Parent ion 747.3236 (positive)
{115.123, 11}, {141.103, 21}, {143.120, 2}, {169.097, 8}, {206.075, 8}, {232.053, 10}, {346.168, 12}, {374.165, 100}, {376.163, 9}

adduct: [2M+H]+
formula: C18H23N5O2S
fragments: 206.075 C10H12N3S+; 141.103 C7H13N2O+; 115.123 C6H15N2+
smiles: Cc1cc(C)cc(-c2nnc(NC(=O)N3CCNC(=O)C3C(C)C)s2)c1
instrument: Bruker timsTOF Pro 2
collision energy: 40 eV
ccs: 284.2
